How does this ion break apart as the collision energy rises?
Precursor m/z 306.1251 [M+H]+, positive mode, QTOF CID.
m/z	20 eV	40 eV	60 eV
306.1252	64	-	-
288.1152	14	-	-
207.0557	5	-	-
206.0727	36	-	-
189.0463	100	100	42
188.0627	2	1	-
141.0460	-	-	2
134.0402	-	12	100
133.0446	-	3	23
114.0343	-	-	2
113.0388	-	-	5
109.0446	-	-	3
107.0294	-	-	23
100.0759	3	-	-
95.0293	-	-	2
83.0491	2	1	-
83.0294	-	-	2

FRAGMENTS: 288.1152 C15H15FN3O2+; 206.0727 C10H9FN3O+; 189.0463 C10H6FN2O+
FORMULA: C15H16FN3O3
SMILES: O=C(NC1CC(O)C(O)C1)c1cc(-c2ccccc2F)n[nH]1
